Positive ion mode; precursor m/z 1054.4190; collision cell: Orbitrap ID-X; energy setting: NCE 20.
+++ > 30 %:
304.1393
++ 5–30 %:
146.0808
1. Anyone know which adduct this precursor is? [M+H]+
2. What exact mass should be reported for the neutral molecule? 1053.4112
3. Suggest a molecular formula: C42H71NO29
4. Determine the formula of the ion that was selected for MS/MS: C42H72NO29+
5. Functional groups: ester, alcohol, secondary amine, glycoside
6. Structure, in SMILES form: CC(C)CC(=O)OC1OC(CO)C(OC2OC(C)C(NC3C=C(CO)C(OC4OC(CO)C(OC5OC(CO)C(OC6OC(CO)C(O)C(O)C6O)C(O)C5O)C(O)C4O)C(O)C3O)C(O)C2O)C(O)C1O
